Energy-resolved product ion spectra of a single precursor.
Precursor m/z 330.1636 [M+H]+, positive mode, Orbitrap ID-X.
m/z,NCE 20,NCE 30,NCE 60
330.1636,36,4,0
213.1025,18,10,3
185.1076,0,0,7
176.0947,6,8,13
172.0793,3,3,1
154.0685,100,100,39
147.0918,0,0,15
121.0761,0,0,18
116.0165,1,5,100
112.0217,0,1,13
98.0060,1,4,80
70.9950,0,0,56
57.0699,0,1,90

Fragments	176.0947 C10H12N2O+, 154.0685 C8H12NS+, 147.0918 C9H11N2+, 121.0761 C7H9N2+, 98.0060 C4H4NS+, 57.0699 C4H9+
Formula	C18H23N3OS
Smiles	CC(C)(C)c1nc(CNc2ccc3c(c2)CCCC(=O)N3)cs1
